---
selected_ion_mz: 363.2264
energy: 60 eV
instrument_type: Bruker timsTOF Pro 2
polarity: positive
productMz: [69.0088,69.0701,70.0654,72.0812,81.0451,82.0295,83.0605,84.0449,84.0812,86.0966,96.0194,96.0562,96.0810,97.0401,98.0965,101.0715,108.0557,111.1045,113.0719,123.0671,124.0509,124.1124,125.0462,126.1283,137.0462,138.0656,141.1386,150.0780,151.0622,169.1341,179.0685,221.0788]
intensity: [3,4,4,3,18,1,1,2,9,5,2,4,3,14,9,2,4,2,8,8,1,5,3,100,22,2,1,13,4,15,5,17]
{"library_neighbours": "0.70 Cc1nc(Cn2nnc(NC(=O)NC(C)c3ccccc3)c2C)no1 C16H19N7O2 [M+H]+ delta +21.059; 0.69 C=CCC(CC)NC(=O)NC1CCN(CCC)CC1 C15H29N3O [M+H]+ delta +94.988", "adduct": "[M+H]+", "formula": "C16H26N8O2", "fragments": "221.0788 C8H9N6O2+; 169.1341 C9H17N2O+; 137.0462 C5H5N4O+; 126.1283 C8H16N+; 81.0451 C4H5N2+", "smiles": "Cc1nc(Cn2nnc(NC(=O)NC(C)CN3CCCCC3)c2C)no1"}
